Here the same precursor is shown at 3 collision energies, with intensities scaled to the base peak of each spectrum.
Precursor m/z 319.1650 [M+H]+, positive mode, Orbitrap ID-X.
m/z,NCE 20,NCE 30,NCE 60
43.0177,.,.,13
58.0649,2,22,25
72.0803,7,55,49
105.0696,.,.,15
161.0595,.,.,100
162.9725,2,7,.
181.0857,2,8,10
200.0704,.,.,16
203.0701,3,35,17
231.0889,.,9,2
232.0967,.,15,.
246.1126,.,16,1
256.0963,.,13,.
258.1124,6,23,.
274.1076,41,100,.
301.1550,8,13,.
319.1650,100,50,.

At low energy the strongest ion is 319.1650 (C17H23N2O4+), but at high energy 161.0595 (C10H9O2+) outgrows it.
Deduce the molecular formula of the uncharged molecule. C17H22N2O4. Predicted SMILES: COc1ccccc1C1C(C(C)=O)=C(O)C(=O)N1CCN(C)C.
